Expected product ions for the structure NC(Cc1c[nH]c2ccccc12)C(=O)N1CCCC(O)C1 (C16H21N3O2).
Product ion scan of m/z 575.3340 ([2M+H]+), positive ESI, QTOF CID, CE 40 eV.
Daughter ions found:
30-100%: 271.1446	288.1709
5-30%: 100.0763	102.0912	128.0714	157.0979	159.0920
0-5%: 84.0792	132.0817	170.0591	243.1512
CCS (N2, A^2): 228.8
